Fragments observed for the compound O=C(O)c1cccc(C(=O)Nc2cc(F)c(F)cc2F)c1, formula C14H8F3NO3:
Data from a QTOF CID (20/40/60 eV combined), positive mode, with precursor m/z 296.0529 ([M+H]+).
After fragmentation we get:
65.0395 (4)
75.0239 (3)
93.0339 (6)
119.0111 (4)
121.0293 (36)
123.0448 (3)
146.0219 (5)
149.0244 (100)
296.0538 (66)
CCS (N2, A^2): 164.3
